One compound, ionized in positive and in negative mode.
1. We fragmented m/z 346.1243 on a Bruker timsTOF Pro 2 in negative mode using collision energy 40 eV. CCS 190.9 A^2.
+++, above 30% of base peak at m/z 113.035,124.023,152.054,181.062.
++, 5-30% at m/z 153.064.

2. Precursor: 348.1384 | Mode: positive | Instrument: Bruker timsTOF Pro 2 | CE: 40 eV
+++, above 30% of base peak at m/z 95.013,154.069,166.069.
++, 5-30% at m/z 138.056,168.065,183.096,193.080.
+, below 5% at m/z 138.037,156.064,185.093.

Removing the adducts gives 347.1316 from 346.1243 as [M-H]-; 347.1311 from 348.1384 as [M+H]+.
Which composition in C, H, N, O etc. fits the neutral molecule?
C17H21N3O3S
MS2 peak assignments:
from the [M-H]- precursor, 181.062 C8H9N2O3-; 153.064 C8H11NS-; 152.054 C8H10NS-; 124.023 C6H6NS-; 113.035 C4H5N2O2-
Suggested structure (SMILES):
CC(NC(=O)c1ccoc1)C(=O)NCCc1nc2c(s1)CCCC2
